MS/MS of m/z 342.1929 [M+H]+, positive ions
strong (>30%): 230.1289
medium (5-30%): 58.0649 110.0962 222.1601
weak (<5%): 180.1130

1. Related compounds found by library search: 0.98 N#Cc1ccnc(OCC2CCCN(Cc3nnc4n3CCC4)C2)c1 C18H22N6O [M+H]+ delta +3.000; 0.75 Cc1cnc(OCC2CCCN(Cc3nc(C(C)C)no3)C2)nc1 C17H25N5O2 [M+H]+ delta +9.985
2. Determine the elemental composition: C18H23N5O2
3. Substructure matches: tertiary amine; nitrile; pyridine; piperidine
4. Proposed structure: CC(C)c1noc(CN2CCCC(COc3cc(C#N)ccn3)C2)n1
5. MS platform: Orbitrap ID-X
6. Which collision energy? 30% (normalized)
